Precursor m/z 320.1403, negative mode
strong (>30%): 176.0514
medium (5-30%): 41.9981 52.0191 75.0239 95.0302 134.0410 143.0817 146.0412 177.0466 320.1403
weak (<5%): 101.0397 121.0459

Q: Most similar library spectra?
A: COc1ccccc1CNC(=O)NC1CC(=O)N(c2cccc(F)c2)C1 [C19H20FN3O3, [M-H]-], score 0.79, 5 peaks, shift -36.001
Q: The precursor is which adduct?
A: [M-H]-
Q: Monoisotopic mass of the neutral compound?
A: 321.1489
Q: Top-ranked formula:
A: C16H20FN3O3
Q: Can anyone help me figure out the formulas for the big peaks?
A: 176.0514 C10H7FNO-; 95.0302 C6H4F-; 41.9981 CNO-
Q: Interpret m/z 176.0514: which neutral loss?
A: C6H12N2O2
Q: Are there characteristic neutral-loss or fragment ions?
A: 41.9981 = cyanate
Q: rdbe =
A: 8
Q: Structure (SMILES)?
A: O=C(NC1CC(=O)N(c2cccc(F)c2)C1)N1CCC(O)CC1
Q: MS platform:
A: Orbitrap ID-X, MSn scans merged into one pseudo-MS2
Q: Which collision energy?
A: merged NCE 20/30/40/60
